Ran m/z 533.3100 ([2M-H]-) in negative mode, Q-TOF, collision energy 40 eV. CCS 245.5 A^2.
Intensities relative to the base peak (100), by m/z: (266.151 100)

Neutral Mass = 267.1583
Formula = C13H21N3O3
